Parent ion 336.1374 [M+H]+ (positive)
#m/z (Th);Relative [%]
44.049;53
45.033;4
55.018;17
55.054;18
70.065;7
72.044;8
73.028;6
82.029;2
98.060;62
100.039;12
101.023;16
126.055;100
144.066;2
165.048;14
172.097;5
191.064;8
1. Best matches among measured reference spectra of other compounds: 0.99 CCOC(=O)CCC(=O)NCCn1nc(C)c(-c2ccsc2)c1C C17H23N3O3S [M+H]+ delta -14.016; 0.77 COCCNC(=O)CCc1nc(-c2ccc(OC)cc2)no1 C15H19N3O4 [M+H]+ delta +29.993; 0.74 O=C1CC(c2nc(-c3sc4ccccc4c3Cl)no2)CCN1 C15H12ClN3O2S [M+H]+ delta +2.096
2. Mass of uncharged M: 335.1304
3. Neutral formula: C16H21N3O3S
4. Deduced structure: CCOC(=O)CCC(=O)NCCn1nc(-c2cccs2)cc1C
5. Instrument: Orbitrap ID-X
6. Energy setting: 60% (normalized)
